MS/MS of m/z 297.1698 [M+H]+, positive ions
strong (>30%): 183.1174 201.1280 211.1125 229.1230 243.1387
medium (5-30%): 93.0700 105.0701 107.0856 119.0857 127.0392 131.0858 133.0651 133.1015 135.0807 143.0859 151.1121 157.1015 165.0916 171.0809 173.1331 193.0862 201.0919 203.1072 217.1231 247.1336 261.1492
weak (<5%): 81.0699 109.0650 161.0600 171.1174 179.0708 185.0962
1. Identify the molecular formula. C16H24O5
2. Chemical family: Sesquiterpenoids
3. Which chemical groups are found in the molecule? ester; alcohol; methoxy
4. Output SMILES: C=CC1(C)CC(O)C(C(=C)C(=O)OC)C(O)C1C(=C)CO
5. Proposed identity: METHYL 2-[4-ETHENYL-2,6-DIHYDROXY-3-(3-HYDROXYPROP-1-EN-2-YL)-4-METHYLCYCLOHEXYL]PROP-2-ENOATE
6. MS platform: Orbitrap ID-X
7. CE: NCE 15%
